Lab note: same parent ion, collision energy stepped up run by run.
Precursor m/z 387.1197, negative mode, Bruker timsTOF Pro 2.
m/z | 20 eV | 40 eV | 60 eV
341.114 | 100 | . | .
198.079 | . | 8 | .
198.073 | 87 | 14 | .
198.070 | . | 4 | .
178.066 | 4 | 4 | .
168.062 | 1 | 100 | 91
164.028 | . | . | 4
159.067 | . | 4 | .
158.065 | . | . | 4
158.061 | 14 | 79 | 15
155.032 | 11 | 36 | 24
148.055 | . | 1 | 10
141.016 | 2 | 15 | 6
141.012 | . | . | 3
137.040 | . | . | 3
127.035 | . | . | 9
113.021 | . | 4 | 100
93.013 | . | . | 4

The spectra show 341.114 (C16H19F2N2O2S-) as the strongest signal at low energy, with 113.021 (C6H3F2-) taking its place at high energy.
The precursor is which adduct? [M+HCOO]-. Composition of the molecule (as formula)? C16H20F2N2O2S. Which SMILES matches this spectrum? C1CSCCC1NC(=O)N1CCOC(c2ccc(F)c(F)c2)C1.
